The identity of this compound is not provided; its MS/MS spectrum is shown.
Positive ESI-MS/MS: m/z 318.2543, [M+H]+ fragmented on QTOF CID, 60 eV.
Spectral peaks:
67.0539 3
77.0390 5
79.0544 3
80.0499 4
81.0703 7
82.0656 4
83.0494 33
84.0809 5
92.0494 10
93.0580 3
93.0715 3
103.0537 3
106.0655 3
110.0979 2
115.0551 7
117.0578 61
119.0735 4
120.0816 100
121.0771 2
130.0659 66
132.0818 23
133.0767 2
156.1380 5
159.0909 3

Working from [M+H]+: M = 318.2543 - 1.0073 = 317.2470 Da.
Note: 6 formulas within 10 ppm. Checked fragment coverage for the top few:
C19H31N3O +1.0 ppm, 98%
C16H32FN3O2 -2.6 ppm, 17%
C17H36NO2P -4.2 ppm, 17%
C12H28FN9 +5.8 ppm, 29%
C16H35N3OS -9.6 ppm, 17%
Best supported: C19H31N3O, mass error +1.0 ppm, RDBE 6.
Peak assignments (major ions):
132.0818 C9H10N+, loss of C10H22N2O
130.0659 C9H8N+, loss of C10H24N2O
120.0816 C8H10N+, loss of C11H22N2O
117.0578 C8H7N+, loss of C11H25N2O
92.0494 C6H6N+, loss of C13H26N2O
83.0494 C5H7O+, loss of C14H25N3
81.0703 C6H9+, loss of C13H23N3O
Product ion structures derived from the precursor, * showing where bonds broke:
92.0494 *C(*)c1cccnc1
83.0494 *C1CCOCC1
The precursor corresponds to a C19H31N3O species with structure CC(CC1CCOCC1)NCC1CCN(C)C1c1cccnc1.
